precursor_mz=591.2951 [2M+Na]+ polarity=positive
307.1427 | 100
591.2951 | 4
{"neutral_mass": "284.1525", "formula": "C17H20N2O2", "precursor_ion": "C34H40N4NaO4+", "instrument": "Bruker timsTOF Pro 2", "collision_energy": "20 eV", "ccs": "235.6"}
